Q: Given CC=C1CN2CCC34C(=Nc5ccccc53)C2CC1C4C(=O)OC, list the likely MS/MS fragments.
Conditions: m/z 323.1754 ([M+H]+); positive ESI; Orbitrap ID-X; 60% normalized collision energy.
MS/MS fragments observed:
High (above 30% of base peak): 156.0806 [C11H10N+] 167.0730 [C12H9N+] 168.0809 [C12H10N+] 180.0809 [C13H10N+] 181.0888 [C13H11N+] 182.0838 [C12H10N2+] 194.0966 [C14H12N+] 205.0886 [C15H11N+] 218.0966 [C16H12N+] 219.1042 [C16H13N+] 220.1123 [C16H14N+] 234.1274 [C17H16N+]
